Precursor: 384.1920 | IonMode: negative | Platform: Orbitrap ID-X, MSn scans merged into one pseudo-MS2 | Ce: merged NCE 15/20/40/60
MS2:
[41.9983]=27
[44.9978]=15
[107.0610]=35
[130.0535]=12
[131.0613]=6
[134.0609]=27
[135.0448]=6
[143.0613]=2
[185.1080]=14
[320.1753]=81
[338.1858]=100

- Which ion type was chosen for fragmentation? [M+HCOO]-
- Uncharged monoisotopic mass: 339.1947
- Parent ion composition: C21H26N3O4-
- Neutral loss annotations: CH2O2 (formic acid from the adduct) to 338.1858
- What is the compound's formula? C20H25N3O2
- IHD? 10
- Class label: Anilides
- What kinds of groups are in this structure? amide; aniline nitrogen; benzene ring
- Enter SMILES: Cc1ccc(C(=O)NCCCCCC(=O)Nc2ccccc2N)cc1
